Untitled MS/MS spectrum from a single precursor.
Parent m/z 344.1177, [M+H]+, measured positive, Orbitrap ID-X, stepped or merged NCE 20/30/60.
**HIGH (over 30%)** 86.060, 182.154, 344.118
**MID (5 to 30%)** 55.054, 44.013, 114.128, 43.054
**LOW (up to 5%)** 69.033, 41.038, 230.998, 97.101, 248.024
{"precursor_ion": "C17H24Cl2NO2+", "formula": "C17H23Cl2NO2", "rdbe": "6", "groups": "amide; benzene ring; aryl chloride", "smiles": "C(CCOc1ccc(Cl)cc1Cl)C(=O)NC1CCCCCC1", "name": "N-cycloheptyl-4-(2,4-dichlorophenoxy)butanamide"}
